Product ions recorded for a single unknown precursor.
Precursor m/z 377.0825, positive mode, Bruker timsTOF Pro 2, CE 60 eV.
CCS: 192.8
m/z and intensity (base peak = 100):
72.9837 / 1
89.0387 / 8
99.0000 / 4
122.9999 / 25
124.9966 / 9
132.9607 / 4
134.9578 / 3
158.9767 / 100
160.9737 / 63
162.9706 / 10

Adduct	[M+H]+
Formula	C19H18Cl2N2O2
Smiles	O=C(CC1C=CCC1)Nc1ccc(=O)n(Cc2ccc(Cl)c(Cl)c2)c1
